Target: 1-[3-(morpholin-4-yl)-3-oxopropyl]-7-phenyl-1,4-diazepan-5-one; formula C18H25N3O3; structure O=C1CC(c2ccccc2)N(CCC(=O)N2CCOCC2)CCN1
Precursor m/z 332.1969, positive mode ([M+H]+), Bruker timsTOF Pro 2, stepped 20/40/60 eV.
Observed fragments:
strong (>30%): 99.056 [C4H7N2O+] 131.050 [C9H7O+] 174.092 [C11H12NO+] 203.118 [C12H15N2O+] 332.197 [C18H26N3O3+]
medium (5-30%): 88.076 [C4H10NO+] 103.055 [C8H7+] 141.067 [C6H9N2O2+] 142.087 [C7H12NO2+] 228.135 [C10H18N3O3+] 314.188 [C18H24N3O2+] 315.171 [C18H23N2O3+]
weak (<5%): 77.039 [C6H5+] 114.056 [C5H8NO2+] 130.086 [C6H12NO2+]
